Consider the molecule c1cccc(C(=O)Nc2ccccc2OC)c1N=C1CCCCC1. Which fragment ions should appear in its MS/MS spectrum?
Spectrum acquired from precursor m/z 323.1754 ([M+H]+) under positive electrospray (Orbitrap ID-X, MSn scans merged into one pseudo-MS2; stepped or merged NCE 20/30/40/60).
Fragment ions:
67.0542 ... 50, 77.0385 ... 27, 95.0491 ... 45, 104.0494 ... 36, 130.0651 ... 133, 132.0444 ... 39, 144.0808 ... 38, 146.0600 ... 71, 158.0600 ... 58, 172.0758 ... 28, 172.1121 ... 63, 182.0966 ... 51, 200.1070 ... 1000, 218.1178 ... 76, 323.1758 ... 135
